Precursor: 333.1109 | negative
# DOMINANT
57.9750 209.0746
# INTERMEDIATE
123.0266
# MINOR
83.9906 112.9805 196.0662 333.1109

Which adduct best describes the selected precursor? [M-H]-. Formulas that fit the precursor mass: C13H25ClF2O3S (+0.2 ppm), C11H21F3N2O4S (+2.3 ppm), C17H22N2OS2 (+2.5 ppm), C14H18ClF3N4 (+2.9 ppm); 40 CHNOPSFCl formulas within 5 ppm. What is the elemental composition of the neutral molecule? C17H22N2OS2. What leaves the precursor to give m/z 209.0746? C7H8S. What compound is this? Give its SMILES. S=C1NC(CSCc2ccccc2)C(=O)N1C1CCCCC1. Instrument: Orbitrap ID-X. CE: stepped or merged NCE 20/30/60.
